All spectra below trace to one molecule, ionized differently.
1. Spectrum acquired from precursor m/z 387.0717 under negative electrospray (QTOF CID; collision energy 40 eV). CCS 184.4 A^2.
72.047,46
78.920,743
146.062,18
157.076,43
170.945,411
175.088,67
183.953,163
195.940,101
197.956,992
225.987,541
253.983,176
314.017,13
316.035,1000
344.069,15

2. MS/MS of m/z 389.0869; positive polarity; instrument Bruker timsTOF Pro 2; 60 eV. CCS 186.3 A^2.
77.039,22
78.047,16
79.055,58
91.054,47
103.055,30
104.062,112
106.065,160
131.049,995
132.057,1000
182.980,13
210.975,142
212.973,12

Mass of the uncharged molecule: 388.0790 from 387.0717 as [M-H]-, 388.0796 from 389.0869 as [M+H]+.
Q: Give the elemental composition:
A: C19H21BrN2O2
Q: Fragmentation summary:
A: from the [M-H]- precursor, 316.035 C16H15BrNO-, 225.987 C9H9BrNO-, 197.956 C7H5BrNO-, 170.945 C6H4BrO-, 78.920 Br-
Q: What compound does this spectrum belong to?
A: 3-amino-N-(6-bromo-3,4-dihydro-2H-1-benzopyran-4-yl)-2-methyl-3-phenylpropanamide
Q: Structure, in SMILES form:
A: CC(C(=O)NC1CCOc2ccc(Br)cc21)C(N)c1ccccc1
